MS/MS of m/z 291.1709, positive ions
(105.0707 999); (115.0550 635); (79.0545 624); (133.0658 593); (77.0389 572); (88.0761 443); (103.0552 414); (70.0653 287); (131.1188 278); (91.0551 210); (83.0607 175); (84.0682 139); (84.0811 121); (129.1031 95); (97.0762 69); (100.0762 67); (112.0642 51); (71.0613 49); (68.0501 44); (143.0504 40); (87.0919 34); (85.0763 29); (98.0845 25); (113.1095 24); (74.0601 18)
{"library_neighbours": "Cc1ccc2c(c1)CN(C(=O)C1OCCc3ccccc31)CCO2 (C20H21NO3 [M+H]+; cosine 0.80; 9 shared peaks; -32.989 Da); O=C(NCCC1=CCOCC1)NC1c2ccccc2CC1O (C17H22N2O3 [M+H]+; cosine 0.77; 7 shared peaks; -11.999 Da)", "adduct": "[M+H]+", "neutral_mass": "290.1630", "candidate_formulas": "C16H22N2O3 (+2.0 ppm), C14H19FN6 (-6.5 ppm), C16H25ClF2 (+8.1 ppm); 14 CHNOPSFCl formulas within 10 ppm", "formula": "C16H22N2O3", "rdbe": "7", "smiles": "c12ccccc1CC(O)(C(=O)N1CCN(CCO)CC1)C2", "instrument": "Bruker timsTOF Pro 2", "collision_energy": "60 eV", "ccs": "174.4"}
